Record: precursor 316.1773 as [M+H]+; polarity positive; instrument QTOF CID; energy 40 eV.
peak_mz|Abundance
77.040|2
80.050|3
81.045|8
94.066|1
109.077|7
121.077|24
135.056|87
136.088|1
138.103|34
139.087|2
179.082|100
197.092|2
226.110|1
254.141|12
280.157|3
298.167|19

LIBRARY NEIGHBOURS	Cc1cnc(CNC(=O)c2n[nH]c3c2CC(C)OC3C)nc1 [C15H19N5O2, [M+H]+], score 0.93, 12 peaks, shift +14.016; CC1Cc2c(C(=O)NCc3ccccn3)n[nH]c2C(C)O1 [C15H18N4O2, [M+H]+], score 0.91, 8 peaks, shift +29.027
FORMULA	C16H21N5O2
GROUPS	amide, pyrazole, pyrimidine
SMILES	C1c2c(C(=O)NCc3nc(C)cc(C)n3)n[nH]c2C(C)OC1C
